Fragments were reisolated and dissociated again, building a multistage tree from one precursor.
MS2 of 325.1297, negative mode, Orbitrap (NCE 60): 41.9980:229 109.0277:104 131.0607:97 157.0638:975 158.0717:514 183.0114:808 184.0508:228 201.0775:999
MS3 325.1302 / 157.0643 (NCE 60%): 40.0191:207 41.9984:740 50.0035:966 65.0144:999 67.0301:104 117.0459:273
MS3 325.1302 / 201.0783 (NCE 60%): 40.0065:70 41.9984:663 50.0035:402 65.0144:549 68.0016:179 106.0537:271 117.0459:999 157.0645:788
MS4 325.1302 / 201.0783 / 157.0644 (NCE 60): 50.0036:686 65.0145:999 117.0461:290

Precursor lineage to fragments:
C17H17N4O3-, minus C8H10NO3 gives C9H7N3-
C17H17N4O3-, minus C7H8O2 gives C10H9N4O-, minus CH2NO gives C9H7N3-
Adduct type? [M-H]-. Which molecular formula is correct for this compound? C17H18N4O3. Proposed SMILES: NC(=O)c1ccn(-c2ccc(NC(=O)C3CC4CCC3O4)cc2)n1.
